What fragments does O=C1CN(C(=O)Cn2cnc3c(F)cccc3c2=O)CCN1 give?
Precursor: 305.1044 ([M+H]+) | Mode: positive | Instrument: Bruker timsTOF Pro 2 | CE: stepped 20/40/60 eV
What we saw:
- strong, over 30%: 147.0360 [C8H4FN2+] 148.0240 177.0467 [C9H6FN2O+] 205.0414 [C10H6FN2O2+]
- medium, 5 to 30%: 85.0763 [C4H9N2+] 120.0249 305.1061 [C14H14FN4O3+]
- weak, up to 5%: 127.0296 [C8H3N2+]
CCS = 170.4
